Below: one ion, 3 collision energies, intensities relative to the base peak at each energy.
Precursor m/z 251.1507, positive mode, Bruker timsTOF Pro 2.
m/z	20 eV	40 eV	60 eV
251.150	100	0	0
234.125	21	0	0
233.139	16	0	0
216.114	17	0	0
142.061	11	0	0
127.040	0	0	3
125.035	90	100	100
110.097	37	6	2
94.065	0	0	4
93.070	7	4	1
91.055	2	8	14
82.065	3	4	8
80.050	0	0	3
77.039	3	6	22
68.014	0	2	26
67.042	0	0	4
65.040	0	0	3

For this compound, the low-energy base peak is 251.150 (C12H19N4O2+) and the high-energy base peak is 125.035 (C5H5N2O2+).
1. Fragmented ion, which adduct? [M+H]+
2. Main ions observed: 234.125 C12H16N3O2+, 233.139 C12H17N4O+, 216.114 C12H14N3O+, 142.061 C5H8N3O2+, 125.035 C5H5N2O2+, 110.097 C7H12N+, 91.055 C7H7+, 77.039 C6H5+
3. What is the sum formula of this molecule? C12H18N4O2
4. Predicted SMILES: Cn1nc(C(=O)NC2CC(N)C23CCC3)cc1O
